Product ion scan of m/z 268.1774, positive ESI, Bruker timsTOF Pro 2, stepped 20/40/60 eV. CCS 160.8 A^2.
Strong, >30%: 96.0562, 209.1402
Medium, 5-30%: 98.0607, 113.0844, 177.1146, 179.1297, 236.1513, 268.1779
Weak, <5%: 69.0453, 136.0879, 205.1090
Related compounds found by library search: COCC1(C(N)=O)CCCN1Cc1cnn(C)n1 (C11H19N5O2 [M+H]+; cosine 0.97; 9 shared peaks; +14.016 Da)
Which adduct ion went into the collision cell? [M+H]+
Which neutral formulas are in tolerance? C9H22FN5O3 (-2.0 ppm), C12H21N5O2 (+2.2 ppm), C11H26ClN3O2 (-4.6 ppm); 6 CHNOPSFCl formulas within 10 ppm
What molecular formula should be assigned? C12H21N5O2
Composition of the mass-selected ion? C12H22N5O2+
What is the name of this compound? 2-(methoxymethyl)-N-methyl-1-[(2-methyl-2H-1,2,3-triazol-4-yl)methyl]pyrrolidine-2-carboxamide
Annotation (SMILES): CNC(=O)C1(COC)CCCN1Cc1cnn(C)n1
